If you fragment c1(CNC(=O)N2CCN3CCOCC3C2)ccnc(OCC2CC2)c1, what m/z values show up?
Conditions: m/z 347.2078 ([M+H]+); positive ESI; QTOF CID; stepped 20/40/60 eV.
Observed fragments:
strong (>30%): 143.119 [C7H15N2O+]
medium (5-30%): 347.209 [C18H27N4O3+] 293.162 [C14H21N4O3+] 151.051 [C7H7N2O2+]
weak (<5%): 141.103 [C7H13N2O+] 205.098 [C11H13N2O2+] 100.077 [C5H10NO+] 169.099 [C8H13N2O2+]
Ion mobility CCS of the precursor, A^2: 189.3
